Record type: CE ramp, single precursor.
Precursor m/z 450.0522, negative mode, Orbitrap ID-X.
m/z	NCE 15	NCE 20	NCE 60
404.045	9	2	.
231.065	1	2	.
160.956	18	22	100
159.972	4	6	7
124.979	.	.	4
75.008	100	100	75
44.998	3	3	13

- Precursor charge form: [M+HCOO]-
- Molecular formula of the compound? C20H17Cl2NO4
- Suggested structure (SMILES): O=C(COc1ccc(Cl)cc1Cl)NCC(O)c1ccc(-c2ccco2)cc1
